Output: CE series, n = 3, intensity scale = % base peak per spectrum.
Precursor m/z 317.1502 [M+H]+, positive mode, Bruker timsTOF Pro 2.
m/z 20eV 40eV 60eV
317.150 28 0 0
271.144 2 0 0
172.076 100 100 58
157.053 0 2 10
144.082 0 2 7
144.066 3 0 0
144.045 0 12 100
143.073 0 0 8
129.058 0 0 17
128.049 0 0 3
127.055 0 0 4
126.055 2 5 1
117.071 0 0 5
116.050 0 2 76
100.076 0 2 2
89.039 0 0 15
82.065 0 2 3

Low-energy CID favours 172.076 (C11H10NO+), whereas high-energy CID favours 144.045 (C9H6NO+).
Which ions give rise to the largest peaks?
172.076 C11H10NO+, 144.045 C9H6NO+, 129.058 C9H7N+, 116.050 C8H6N+
Formula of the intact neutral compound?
C17H20N2O4
Annotated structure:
CCn1cc(C(=O)N2CCCC(O)(C(=O)O)C2)c2ccccc21
